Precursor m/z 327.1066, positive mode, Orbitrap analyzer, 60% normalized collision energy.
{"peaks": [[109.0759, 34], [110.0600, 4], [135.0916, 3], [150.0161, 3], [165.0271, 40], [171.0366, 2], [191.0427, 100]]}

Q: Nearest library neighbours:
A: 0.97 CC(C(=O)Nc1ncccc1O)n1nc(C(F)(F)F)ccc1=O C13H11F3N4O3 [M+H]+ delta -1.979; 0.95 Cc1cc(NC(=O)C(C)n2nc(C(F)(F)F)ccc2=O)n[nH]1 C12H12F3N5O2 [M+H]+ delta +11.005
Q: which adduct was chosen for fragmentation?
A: [M+H]+
Q: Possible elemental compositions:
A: C14H13F3N4O2 (+0.8 ppm), C13H20F2O5S (-1.9 ppm), C9H14ClF3N8 (+3.4 ppm), C10H20FN4O3PS (+4.7 ppm); 33 CHNOPSFCl formulas within 5 ppm
Q: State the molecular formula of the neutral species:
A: C14H13F3N4O2
Q: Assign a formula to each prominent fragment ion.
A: 191.0427 C7H6F3N2O+, 165.0271 C5H4F3N2O+, 109.0759 C6H9N2+
Q: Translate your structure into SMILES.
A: Cc1ccc(NC(=O)C(C)n2nc(C(F)(F)F)ccc2=O)nc1
